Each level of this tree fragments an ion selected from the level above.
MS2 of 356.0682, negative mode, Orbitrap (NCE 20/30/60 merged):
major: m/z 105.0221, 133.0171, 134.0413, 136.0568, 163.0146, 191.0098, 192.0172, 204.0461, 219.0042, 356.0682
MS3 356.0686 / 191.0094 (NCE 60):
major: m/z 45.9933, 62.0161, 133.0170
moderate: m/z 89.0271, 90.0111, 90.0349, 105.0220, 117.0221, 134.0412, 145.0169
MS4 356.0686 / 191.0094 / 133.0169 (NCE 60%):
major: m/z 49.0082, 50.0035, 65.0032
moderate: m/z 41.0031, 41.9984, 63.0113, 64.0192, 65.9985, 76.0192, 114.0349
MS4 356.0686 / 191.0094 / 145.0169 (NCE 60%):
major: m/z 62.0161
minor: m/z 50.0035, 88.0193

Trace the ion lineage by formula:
C17H11FN3O5-, minus C9H8FNO gives C8H3N2O4-, minus CNO2 gives C7H3NO2-
C17H11FN3O5-, minus C9H8FNO gives C8H3N2O4-, minus NO2 gives C8H3NO2-
Adduct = [M-H]-
Formula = C17H12FN3O5
Smiles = O=C(Cn1c(=O)oc2cc([N+](=O)[O-])ccc21)N1CCc2ccc(F)cc21
